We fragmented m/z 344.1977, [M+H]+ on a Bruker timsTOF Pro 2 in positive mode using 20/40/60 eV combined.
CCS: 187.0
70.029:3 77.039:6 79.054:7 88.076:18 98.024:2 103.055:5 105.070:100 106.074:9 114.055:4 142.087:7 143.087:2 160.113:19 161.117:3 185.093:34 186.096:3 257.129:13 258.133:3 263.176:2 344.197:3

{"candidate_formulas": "C13H31Cl2N5O (-0.4 ppm), C11H27ClFN7O2 (+1.6 ppm), C19H25N3O3 (+2.4 ppm); 39 CHNOPSFCl formulas within 10 ppm", "formula": "C19H25N3O3", "fragments": "257.129 C15H17N2O2+, 185.093 C8H13N2O3+, 160.113 C11H14N+, 105.070 C8H9+, 88.076 C4H10NO+", "diagnostic_ions": "77.039 = phenyl", "rdbe": "9", "smiles": "C(=O)(CCNC(=O)N(CC#C)Cc1ccc(C)cc1)N1CCOCC1"}
